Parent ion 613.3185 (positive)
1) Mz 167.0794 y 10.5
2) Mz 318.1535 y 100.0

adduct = [2M+Na]+
formula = C13H21N5O3
fragments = 318.1535 C13H21N5NaO3+, 167.0794 C6H12N2NaO2+
smiles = CCc1cc(NC(=O)N2CCOC(C(=O)NC)C2)n(C)n1
instrument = Bruker timsTOF Pro 2
collision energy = 40 eV
ccs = 238.8
